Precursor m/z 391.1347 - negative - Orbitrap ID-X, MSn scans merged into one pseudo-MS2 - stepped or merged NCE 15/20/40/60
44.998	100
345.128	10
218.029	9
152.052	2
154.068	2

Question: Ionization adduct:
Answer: [M+HCOO]-
Question: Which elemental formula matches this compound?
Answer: C15H23FN2O4S
Question: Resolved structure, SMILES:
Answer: c1cc(NCCO)c(S(=O)(=O)N2CCCC(OCC)C2)cc1F
